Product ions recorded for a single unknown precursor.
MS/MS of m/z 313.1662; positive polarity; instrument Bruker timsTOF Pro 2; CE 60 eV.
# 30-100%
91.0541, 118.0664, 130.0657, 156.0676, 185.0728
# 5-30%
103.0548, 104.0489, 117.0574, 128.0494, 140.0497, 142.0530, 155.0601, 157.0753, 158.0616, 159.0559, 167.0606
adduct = [M+H]+
fragments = 185.0728 C11H9N2O+; 167.0606 C11H7N2+; 157.0753 C10H9N2+; 156.0676 C10H8N2+; 155.0601 C10H7N2+; 142.0530 C9H6N2+; 140.0497 C10H6N+; 91.0541 C7H7+
formula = C17H20N4O2
groups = amide; benzene ring; pyrazole
smiles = Cc1ccccc1-n1cc(C(=O)NC2CCC(C(N)=O)C2)cn1
